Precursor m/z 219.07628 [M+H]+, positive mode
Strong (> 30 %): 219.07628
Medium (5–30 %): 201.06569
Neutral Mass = 218.0691
Candidate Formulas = C9H12F2N2S (+0.4 ppm), C11H10N2O3 (-0.6 ppm), C8H14ClF3O (+2.2 ppm), C7H14F3O2P (+3.0 ppm), C6H13F3N2OS (-4.9 ppm); 6 CHNOPSFCl formulas within 5 ppm
Formula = C11H10N2O3
Precursor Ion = C11H11N2O3+
Fragments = 201.06569 C11H9N2O2+
Groups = carboxylic acid; benzene ring; pyrazole
Smiles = Cc1ccc(-n2[nH]c(C(=O)O)cc2=O)cc1
Instrument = Orbitrap ID-X
Collision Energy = 20% (normalized)
